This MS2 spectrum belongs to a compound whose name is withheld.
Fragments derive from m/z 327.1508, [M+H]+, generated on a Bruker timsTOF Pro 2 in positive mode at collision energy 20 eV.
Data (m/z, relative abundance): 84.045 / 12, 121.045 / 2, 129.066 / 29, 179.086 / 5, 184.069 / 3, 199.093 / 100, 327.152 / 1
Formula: C19H19FN2O2
Smiles: O=C1CCC(C(=O)NC(Cc2ccccc2)c2ccccc2F)N1
